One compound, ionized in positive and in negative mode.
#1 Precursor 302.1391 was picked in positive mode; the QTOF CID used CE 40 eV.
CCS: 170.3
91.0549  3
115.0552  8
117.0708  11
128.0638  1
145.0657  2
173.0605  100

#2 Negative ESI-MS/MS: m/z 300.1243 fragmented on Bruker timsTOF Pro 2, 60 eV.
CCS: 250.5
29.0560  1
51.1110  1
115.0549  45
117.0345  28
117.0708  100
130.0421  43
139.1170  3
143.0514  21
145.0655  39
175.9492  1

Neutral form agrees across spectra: 301.1318 from 302.1391 as [M+H]+, 301.1316 from 300.1243 as [M-H]-.
formula: C17H19NO4
fragments: from the [M+H]+ precursor, 173.0605 C11H9O2+, 117.0708 C9H9+, 115.0552 C9H7+
name: 1-(3,7-dimethyl-1-benzofuran-2-carbonyl)-3-methylpyrrolidine-3-carboxylic acid
smiles: Cc1c(C(=O)N2CCC(C)(C(=O)O)C2)oc2c(C)cccc12
